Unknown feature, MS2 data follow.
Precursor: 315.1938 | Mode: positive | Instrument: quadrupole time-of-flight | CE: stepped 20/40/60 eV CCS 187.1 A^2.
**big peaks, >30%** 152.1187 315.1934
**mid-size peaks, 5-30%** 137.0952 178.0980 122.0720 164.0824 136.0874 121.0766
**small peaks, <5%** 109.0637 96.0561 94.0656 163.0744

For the [M+H]+ case the neutral comes to 315.1938 - 1.0073 = 314.1865 Da.
Of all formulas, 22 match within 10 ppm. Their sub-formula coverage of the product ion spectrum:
C13H23FN6O2 -0.4 ppm, 100%
C14H27N4O2P -2.0 ppm, 100%
C16H22N6O +3.2 ppm, 100%
C15H26N2O5 +7.5 ppm, 99%
C13H26N6OS -7.5 ppm, 100%
No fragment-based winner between C16H22N6O and C13H23FN6O2; C16H22N6O is assigned (+3.2 ppm, RDBE 9).
How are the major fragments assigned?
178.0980 C9H12N3O+, loss of C7H11N3
164.0824 C8H10N3O+, loss of C8H13N3
152.1187 C8H14N3+, loss of C8H9N3O
136.0874 C7H10N3+, loss of C9H13N3O
122.0720 C6H8N3+, loss of C10H15N3O
Here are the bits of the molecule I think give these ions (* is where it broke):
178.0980 *C(=O)Nc1ccc(C(C)(C)C)nn1
164.0824 *C(=O)NC1CCc2[nH]ncc2C1
152.1187 *Nc1ccc(C(C)(C)C)nn1
136.0874 *NC1CCc2[nH]ncc2C1
This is 1-(6-tert-butylpyridazin-3-yl)-3-(4,5,6,7-tetrahydro-1H-indazol-5-yl)urea (C16H22N6O): C(=O)(Nc1ccc(C(C)(C)C)nn1)NC1CCc2[nH]ncc2C1
